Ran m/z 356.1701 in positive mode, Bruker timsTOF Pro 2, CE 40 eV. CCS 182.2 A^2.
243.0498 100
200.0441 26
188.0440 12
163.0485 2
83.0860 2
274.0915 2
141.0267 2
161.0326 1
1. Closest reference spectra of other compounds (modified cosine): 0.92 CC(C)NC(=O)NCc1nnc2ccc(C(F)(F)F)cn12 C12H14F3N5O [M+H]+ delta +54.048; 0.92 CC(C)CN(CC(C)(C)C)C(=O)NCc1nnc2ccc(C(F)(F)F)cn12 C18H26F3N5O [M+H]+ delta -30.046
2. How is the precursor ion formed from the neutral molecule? [M+H]+
3. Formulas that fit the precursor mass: C8H22ClF4N9 (+1.5 ppm), C16H20F3N5O (+2.3 ppm), C18H29NO2S2 (-3.2 ppm), C15H24F3NO5 (+6.1 ppm); 47 CHNOPSFCl formulas within 10 ppm
4. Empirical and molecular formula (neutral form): C16H20F3N5O
5. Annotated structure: CC(N(C)C(=O)NCc1nnc2ccc(C(F)(F)F)cn12)C1(C)CC1
